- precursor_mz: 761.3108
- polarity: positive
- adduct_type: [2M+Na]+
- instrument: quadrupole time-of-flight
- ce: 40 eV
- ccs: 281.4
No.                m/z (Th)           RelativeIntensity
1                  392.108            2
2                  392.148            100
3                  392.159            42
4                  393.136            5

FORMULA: C19H20FN5O2
PRECURSOR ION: C38H40F2N10NaO4+
